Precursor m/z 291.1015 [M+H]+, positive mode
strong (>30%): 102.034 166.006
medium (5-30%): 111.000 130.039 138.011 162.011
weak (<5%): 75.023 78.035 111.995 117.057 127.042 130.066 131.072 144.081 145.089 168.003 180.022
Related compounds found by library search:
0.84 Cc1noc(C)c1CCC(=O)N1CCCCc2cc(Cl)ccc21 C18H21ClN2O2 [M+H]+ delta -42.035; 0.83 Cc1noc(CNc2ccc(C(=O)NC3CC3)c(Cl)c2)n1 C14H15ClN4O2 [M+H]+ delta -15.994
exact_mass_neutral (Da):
290.0934
What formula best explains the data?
C14H15ClN4O
Compound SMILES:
Cn1nncc1C(=O)N1CCCCc2ccc(Cl)cc21
Identified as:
8-chloro-1-(1-methyl-1H-1,2,3-triazole-5-carbonyl)-2,3,4,5-tetrahydro-1H-1-benzazepine
Which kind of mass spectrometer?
Bruker timsTOF Pro 2
Energy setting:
60 eV
